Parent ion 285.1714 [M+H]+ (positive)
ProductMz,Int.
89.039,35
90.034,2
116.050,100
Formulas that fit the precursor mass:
C8H22ClFN8 (+0.4 ppm), C16H20N4O (+1.5 ppm), C11H26FN2O3P (-8.4 ppm); 17 CHNOPSFCl formulas within 10 ppm
Composition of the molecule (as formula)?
C16H20N4O
Moieties:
tertiary amine, nitrile, benzene ring
Known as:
3-({[(5-tert-butyl-1,3,4-oxadiazol-2-yl)methyl](methyl)amino}methyl)benzonitrile
Predicted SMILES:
CC(C)(C)c1nnc(CN(C)Cc2cccc(C#N)c2)o1
Which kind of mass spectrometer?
Bruker timsTOF Pro 2
Which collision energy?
60 eV
Collision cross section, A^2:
162.9
